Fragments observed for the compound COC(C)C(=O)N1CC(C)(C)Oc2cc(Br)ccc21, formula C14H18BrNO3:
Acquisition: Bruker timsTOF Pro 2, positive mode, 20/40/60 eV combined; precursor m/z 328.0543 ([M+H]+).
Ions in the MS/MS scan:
DOMINANT (over 30%): 146.061 [C9H8NO+]	174.092 [C11H12NO+]	176.072 [C10H10NO2+]	217.111 [C13H15NO2+]	242.019 [C10H13BrNO+]	328.055 [C14H19BrNO3+]. INTERMEDIATE (5 to 30%): 133.053	148.076 [C9H10NO+]	159.069 [C10H9NO+]	188.108 [C12H14NO+]	189.079 [C11H11NO2+]	202.087 [C12H12NO2+].
CCS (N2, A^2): 164.9
